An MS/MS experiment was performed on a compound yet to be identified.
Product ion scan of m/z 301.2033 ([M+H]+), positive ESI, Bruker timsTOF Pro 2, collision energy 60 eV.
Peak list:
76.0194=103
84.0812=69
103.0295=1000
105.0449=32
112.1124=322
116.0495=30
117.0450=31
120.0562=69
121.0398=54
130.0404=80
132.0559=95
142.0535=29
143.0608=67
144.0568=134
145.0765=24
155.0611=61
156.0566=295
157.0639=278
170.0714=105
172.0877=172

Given [M+H]+, one obtains M = 301.2033 - 1.0073 = 300.1960 Da.
Entry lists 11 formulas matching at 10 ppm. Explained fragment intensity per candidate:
C17H24N4O +3.4 ppm, 97%
C12H24F4N4 +7.7 ppm, 22%
C10H21FN10 +8.5 ppm, 26%
Formula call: C17H24N4O | +3.4 ppm | RDBE 8
Fragment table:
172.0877 C10H10N3+, loss of C7H15NO
170.0714 C10H8N3+, loss of C7H17NO
156.0566 C9H6N3+, loss of C8H19NO
144.0568 C8H6N3+, loss of C9H19NO
112.1124 C7H14N+, loss of C10H11N3O
103.0295 C6H3N2+, loss of C11H22N2O
76.0194 C5H2N+, loss of C12H23N3O
Substructures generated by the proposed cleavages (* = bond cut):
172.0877 *C1CCN(c2ccc(C#N)cn2)C1
170.0714 *C1CCN(c2ccc(C#N)cn2)C1
156.0566 *CCN(C*)c1ccc(C#N)cn1
112.1124 *CCN1CCCCC1
The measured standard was 6-{3-[2-(piperidin-1-yl)ethoxy]pyrrolidin-1-yl}pyridine-3-carbonitrile (C17H24N4O), SMILES N#Cc1ccc(N2CCC(OCCN3CCCCC3)C2)nc1.
